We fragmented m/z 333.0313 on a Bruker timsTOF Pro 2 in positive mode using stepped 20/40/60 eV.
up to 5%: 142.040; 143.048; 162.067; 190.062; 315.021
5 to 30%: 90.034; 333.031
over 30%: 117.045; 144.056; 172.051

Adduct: [M+H]+
Formula: C15H10Cl2N4O
Smiles: O=C(Nc1cc(Cl)ccc1Cl)c1cccc(-n2cccn2)n1
Name: N-(2,5-dichlorophenyl)-6-(1H-pyrazol-1-yl)pyridine-2-carboxamide
